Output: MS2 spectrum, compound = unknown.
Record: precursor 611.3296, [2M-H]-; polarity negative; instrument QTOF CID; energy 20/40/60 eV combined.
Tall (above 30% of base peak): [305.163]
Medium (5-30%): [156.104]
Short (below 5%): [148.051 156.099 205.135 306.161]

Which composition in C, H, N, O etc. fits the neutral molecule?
C15H22N4O3
2D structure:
O=C(O)CCC1CCCN(C(=O)Cn2cc(C3CC3)nn2)C1
